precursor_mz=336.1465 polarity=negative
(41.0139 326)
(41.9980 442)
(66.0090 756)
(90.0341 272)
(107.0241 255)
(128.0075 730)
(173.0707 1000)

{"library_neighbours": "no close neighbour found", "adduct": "[M-H]-", "candidate_formulas": "C14H24FNO7 (+0.3 ppm), C18H19N5O2 (-0.3 ppm), C11H24F4N3O2P (-1.3 ppm); 18 CHNOPSFCl formulas within 5 ppm", "formula": "C18H19N5O2", "fragments": "173.0707 C8H7N5-; 41.9980 CNO-", "smiles": "c12ncnn1c(OC1CN(C(=O)c3ccc(C)cc3C)C1)cc(C)n2", "instrument": "Orbitrap ID-X", "collision_energy": "60% (normalized)"}
